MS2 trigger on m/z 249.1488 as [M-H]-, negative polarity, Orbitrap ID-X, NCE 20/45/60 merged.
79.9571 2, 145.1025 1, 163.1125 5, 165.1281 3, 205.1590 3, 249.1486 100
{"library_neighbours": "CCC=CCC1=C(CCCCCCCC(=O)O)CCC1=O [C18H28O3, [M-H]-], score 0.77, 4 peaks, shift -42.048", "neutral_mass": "250.1569", "formula": "C15H22O3", "class": "Sesquiterpenoids", "np_class": "Terpenoids / Sesquiterpenoids", "smiles": "CC(=CC1CCC(C)C2C1=C(C)CC2O)C(=O)O", "name": "Hydroxyvalerenic Acid"}
